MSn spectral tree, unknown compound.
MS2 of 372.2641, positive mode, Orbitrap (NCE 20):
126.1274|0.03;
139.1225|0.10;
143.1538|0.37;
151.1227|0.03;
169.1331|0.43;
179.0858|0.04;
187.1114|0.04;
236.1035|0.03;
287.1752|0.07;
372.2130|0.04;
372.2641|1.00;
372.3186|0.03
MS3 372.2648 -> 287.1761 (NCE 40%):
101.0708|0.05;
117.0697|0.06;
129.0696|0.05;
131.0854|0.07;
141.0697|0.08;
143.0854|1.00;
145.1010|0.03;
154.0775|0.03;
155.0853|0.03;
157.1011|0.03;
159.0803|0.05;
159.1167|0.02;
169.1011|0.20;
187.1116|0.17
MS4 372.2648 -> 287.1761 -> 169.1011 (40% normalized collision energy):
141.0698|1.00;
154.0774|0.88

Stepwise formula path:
C22H34N3O2+ -(C5H11N)-> C17H23N2O2+ -(C4H10N2O2)-> C13H13+
{"adduct": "[M+H]+", "formula": "C22H33N3O2", "smiles": "CC(CN1CCCCC1)NC(=O)NC1c2ccccc2CC12CCOCC2"}
